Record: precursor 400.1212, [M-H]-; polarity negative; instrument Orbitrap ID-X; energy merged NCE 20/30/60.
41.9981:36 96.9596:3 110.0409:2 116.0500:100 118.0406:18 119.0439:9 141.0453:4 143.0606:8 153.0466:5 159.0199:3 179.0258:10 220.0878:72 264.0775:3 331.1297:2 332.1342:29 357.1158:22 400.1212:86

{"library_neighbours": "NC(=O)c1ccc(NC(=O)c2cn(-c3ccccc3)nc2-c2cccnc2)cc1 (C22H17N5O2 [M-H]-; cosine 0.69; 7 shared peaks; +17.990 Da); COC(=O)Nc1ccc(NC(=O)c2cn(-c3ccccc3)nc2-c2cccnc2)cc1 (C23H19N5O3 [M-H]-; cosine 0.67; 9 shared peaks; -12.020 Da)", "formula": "C22H16FN5O2", "fragments": "357.1158 C21H14FN4O-, 220.0878 C14H10N3-, 179.0258 C8H4FN2O2-, 143.0606 C9H7N2-, 41.9981 CNO-", "smiles": "c1(-c2nn(-c3ccccc3)cc2C(=O)Nc2ccc(F)c(C(N)=O)c2)ccncc1"}
